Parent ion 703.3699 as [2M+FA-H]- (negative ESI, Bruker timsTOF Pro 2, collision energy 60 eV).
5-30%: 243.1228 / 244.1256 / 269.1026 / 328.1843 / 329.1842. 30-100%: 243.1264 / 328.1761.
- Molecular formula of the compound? C17H23N5O2
- Functional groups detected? amide; urea; benzene ring; pyrazole
- Inferred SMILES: Cc1nn(C)c(C)c1C(=O)Nc1cccc(NC(=O)NC(C)C)c1
